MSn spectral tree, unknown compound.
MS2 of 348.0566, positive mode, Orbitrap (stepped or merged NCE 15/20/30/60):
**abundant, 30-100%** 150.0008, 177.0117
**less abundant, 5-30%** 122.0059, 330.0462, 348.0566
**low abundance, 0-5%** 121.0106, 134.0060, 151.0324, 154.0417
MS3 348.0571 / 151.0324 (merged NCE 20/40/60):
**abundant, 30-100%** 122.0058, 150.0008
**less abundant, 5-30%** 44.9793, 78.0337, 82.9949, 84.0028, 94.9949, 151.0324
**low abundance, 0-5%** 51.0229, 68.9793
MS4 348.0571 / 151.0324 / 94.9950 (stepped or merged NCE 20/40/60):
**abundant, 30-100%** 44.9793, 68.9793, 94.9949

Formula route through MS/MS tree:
C16H15ClN3O2S+, minus C9H8ClNO2 gives C7H7N2S+, minus C2H4N2 gives C5H3S+
Ionized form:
[M+H]+
Which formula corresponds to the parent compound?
C16H14ClN3O2S
Give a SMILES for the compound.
O=C(NCC(O)c1cccc(Cl)c1)c1cn[nH]c1-c1ccsc1
